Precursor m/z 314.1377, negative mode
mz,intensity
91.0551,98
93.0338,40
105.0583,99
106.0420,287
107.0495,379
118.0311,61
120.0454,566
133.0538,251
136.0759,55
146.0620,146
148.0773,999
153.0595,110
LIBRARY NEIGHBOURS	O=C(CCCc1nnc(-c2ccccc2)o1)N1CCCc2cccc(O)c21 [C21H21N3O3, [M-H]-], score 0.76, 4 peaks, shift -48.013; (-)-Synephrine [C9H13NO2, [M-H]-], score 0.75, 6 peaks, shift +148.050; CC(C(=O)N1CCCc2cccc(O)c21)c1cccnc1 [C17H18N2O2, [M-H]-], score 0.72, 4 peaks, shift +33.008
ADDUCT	[M-H]-
FORMULA	C16H20F3NO2
FRAGMENTS	148.0773 C9H10NO-; 133.0538 C8H7NO-; 120.0454 C7H6NO-; 107.0495 C7H7O-; 106.0420 C7H6O-
GROUPS	amide; phenol; benzene ring; trifluoromethyl
SMILES	CN(Cc1cccc(O)c1)C(=O)C1CCCCC1C(F)(F)F
INSTRUMENT	Bruker timsTOF Pro 2
COLLISION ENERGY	60 eV
CCS	171.5
